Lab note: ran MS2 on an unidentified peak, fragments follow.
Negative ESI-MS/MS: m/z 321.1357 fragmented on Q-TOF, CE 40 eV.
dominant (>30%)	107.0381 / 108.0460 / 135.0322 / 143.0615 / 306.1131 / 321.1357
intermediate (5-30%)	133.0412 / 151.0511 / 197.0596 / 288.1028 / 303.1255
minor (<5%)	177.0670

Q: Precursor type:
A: [M-H]-
Q: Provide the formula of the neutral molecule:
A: C18H18N4O2
Q: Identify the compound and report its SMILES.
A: c1(-n2ccnc2)ccc(C(C)NC(=O)c2ccc(C)[nH]c2=O)cc1
